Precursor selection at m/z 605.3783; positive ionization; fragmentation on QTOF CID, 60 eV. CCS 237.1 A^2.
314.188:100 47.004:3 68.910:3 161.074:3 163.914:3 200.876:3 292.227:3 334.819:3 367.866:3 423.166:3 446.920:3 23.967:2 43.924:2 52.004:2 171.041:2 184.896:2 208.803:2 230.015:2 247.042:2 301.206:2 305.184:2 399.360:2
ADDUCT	[2M+Na]+
NEUTRAL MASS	291.1947
FORMULA	C16H25N3O2
RDBE	6
SMILES	CC1CCCC(C(=O)Nc2cnn(CC3CCCO3)c2)C1
